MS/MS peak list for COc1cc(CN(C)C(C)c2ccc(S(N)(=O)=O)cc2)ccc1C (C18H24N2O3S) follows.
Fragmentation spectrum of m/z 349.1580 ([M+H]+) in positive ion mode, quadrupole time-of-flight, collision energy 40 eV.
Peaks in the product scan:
mz=184.0432 int=3 (C8H10NO2S+); mz=135.0811 int=100 (C9H11O+); mz=121.0647 int=2 (C8H9O+); mz=120.0814 int=4 (C8H10N+); mz=120.0574 int=7 (C8H8O+); mz=105.0705 int=9 (C8H9+); mz=103.0547 int=5 (C8H7+); mz=91.0547 int=3 (C7H7+); mz=79.0548 int=3 (C6H7+); mz=77.0392 int=3 (C6H5+)
